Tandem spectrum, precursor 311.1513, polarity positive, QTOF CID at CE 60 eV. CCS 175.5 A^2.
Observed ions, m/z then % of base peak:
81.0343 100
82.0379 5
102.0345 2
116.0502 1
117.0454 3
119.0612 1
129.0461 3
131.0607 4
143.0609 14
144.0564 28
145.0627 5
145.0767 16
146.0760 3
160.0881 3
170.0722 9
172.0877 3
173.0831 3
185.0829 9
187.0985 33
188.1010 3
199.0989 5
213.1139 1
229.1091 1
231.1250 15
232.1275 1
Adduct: [M+H]+
Formula: C17H18N4O2
Name: N-[(furan-2-yl)methyl]-2-(morpholin-4-yl)quinazolin-4-amine
Smiles: c1coc(CNc2nc(N3CCOCC3)nc3ccccc23)c1
